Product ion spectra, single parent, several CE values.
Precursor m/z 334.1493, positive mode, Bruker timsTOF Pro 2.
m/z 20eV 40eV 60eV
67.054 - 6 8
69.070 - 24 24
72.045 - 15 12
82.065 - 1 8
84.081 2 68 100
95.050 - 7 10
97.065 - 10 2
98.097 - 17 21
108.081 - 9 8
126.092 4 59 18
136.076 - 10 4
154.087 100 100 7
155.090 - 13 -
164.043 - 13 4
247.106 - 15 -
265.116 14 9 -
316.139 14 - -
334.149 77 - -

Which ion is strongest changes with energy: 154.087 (C8H12NO2+) at the low end, 84.081 (C5H10N+) at the high end.
{"adduct": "[M+H]+", "formula": "C13H18F3N5O2", "smiles": "CN1CCCCC(C(=O)NCC(n2cncn2)C(F)(F)F)C1=O"}
